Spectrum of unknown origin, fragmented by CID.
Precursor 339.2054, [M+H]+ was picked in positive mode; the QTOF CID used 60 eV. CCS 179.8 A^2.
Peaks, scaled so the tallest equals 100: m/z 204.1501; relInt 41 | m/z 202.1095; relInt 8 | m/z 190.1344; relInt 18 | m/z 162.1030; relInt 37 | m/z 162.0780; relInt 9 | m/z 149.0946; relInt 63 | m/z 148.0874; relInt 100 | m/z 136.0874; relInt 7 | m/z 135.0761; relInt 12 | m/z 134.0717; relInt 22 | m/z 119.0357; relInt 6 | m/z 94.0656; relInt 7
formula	C17H22N8
smiles	c1nc(N2CCCC(c3nnc4n3CCCCC4)C2)c2[nH]cnc2n1
